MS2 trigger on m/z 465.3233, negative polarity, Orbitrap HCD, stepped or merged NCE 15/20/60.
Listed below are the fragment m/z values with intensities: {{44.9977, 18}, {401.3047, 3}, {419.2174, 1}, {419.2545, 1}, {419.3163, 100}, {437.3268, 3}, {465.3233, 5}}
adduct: [M+HCOO]-
formula: C26H44O4
groups: carboxylic acid; alcohol; steroid-type tetracycle
smiles: CCC1C(O)C2C3CCC(C(C)CCC(=O)O)C3(C)CCC2C2(C)CCC(O)CC12
name: Obeticholic acid
